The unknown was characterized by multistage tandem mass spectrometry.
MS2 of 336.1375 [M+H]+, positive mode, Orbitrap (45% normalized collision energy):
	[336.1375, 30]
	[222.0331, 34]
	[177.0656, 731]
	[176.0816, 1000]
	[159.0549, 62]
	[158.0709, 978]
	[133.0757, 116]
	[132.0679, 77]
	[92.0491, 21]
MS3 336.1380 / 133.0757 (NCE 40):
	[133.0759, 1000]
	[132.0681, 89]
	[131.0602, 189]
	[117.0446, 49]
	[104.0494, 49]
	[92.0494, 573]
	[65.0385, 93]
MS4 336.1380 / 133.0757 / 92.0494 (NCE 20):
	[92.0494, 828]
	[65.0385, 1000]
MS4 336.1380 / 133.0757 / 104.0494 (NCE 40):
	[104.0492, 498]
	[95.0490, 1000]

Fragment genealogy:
C16H22N3O3S+, minus C8H13NO3S gives C8H9N2+, minus C2H3N gives C6H6N+
C16H22N3O3S+, minus C8H13NO3S gives C8H9N2+, minus CH3N gives C7H6N+
Chemical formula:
C16H21N3O3S
Best-matching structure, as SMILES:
Cn1cnc2cc(C(=O)NS(=O)(=O)CC3CCCCC3)ccc21
